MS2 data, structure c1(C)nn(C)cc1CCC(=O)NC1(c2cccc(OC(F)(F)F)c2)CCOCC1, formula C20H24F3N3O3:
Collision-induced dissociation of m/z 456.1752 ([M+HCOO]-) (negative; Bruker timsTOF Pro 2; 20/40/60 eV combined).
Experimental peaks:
Ion m/z & rel. int. \\
410.170 & 1.00 \\
84.992 & 0.11 \\
175.076 & 0.07 \\
145.066 & 0.06 \\
456.175 & 0.05 \\
148.088 & 0.03 \\
324.173 & 0.03 \\
